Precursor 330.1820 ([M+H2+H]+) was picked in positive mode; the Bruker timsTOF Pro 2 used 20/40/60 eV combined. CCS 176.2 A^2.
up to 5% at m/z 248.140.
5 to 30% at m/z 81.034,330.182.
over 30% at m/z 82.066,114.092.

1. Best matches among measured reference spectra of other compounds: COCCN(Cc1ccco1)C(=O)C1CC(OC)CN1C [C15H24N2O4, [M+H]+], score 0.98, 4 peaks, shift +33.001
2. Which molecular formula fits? C18H21N3O3
3. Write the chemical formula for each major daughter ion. 114.092 C6H12NO+; 82.066 C5H8N+; 81.034 C5H5O+
4. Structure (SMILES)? O=C(NC1CCC(O)CC1)c1ncccc1OCc1ccncc1
